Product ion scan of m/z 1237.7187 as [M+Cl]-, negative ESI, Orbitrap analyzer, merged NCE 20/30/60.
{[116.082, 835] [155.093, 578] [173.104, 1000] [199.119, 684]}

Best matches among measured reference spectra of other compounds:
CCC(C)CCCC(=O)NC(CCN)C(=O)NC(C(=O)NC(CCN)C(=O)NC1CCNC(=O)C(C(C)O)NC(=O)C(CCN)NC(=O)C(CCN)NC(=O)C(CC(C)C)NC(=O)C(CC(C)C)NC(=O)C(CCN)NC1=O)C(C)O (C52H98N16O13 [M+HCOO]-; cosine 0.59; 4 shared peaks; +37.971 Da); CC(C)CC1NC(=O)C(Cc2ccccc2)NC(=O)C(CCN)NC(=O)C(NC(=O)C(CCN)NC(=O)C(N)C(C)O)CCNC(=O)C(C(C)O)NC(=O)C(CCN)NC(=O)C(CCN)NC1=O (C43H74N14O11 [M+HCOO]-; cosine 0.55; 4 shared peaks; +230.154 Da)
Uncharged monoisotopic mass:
1202.7499
State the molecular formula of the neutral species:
C56H98N16O13
Give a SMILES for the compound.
CCC(C)CCCCC(=O)NC(CCN)C(=O)NC(C(=O)NC(CCN)C(=O)NC1CCNC(=O)C(C(C)O)NC(=O)C(CCN)NC(=O)C(CCN)NC(=O)C(CC(C)C)NC(=O)C(Cc2ccccc2)NC(=O)C(CCN)NC1=O)C(C)O
Name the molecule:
Aerosporin
Which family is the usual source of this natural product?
Paenibacillaceae
